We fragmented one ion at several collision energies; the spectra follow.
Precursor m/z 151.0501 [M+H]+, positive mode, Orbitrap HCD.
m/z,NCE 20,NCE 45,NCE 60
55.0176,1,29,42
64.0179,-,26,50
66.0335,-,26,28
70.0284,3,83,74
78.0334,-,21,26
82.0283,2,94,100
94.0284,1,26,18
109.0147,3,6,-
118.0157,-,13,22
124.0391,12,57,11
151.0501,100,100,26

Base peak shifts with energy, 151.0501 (C7H7N2O2+) first, then 82.0283 (C4H4NO+) at the top of the ramp.
{"fragments": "124.0391 C6H6NO2+; 118.0157 C6H2N2O+; 94.0284 C5H4NO+; 82.0283 C4H4NO+; 78.0334 C5H4N+; 66.0335 C4H4N+; 64.0179 C4H2N+", "formula": "C7H6N2O2", "class": "Organoheterocyclic compounds / Pyridines and derivatives", "np_class": "Alkaloids; Nicotinic acid alkaloids; Pyridine alkaloids", "smiles": "COc1cc[nH]c(=O)c1C#N", "name": "3-Pyridinecarbonitrile, 1,2-dihydro-4-methoxy-2-oxo-"}
